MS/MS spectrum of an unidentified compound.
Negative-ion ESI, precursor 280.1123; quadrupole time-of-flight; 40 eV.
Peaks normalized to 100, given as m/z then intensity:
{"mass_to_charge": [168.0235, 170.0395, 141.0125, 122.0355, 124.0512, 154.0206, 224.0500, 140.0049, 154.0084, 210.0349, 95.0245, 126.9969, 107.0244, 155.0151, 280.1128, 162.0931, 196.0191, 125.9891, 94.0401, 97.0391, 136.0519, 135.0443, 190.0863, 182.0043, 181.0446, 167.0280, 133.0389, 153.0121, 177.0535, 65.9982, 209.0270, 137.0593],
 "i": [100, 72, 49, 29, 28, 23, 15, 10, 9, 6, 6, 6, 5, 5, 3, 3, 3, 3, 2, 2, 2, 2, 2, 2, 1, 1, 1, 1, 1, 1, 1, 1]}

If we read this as [M-H]-, the neutral should be 280.1123 + 1.0073 = 281.1196 Da.
Entry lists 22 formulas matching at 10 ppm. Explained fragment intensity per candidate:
C13H19N3O2S -0.8 ppm, 86%
C8H20ClN7S +2.3 ppm, 58%
C10H17F2N3O4 +3.1 ppm, 54%
Scoring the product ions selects C13H19N3O2S (mass error -0.8 ppm, RDBE 6).
Fragment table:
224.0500 C9H10N3O2S-, loss of C4H8
170.0395 C6H8N3OS-, loss of C7H10O
168.0235 C6H6N3OS-, loss of C7H12O
154.0206 C6H6N2OS-, loss of C7H12NO
141.0125 C5H5N2OS-, loss of C8H13NO
124.0512 C5H6N3O-, loss of C8H12OS
122.0355 C5H4N3O-, loss of C8H14OS
These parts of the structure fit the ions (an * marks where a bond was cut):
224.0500 *C(C)C(=O)NCc1cc(=O)nc(SC)[nH]1
170.0395 *NCc1cc(=O)nc(SC)[nH]1
168.0235 *NCc1cc(=O)nc(SC)[nH]1
154.0206 *Cc1cc(=O)nc(SC)[nH]1
The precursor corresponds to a C13H19N3O2S species with structure C=C(C)CC(C)C(=O)NCc1cc(=O)nc(SC)[nH]1.
A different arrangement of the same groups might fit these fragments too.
